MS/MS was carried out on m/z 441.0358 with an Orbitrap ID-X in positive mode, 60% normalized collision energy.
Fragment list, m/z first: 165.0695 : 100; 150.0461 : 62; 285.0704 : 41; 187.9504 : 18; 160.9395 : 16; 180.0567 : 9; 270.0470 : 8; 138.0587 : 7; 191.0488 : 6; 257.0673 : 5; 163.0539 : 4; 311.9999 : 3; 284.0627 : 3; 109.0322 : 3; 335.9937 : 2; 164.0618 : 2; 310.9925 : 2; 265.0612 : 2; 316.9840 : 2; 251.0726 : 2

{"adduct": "[M+H]+", "formula": "C17H15BrF2N4O3", "smiles": "Cn1cnc2c(F)c(Nc3ccc(Br)cc3F)c(C(=O)NOCCO)cc21", "name": "Binimetinib"}
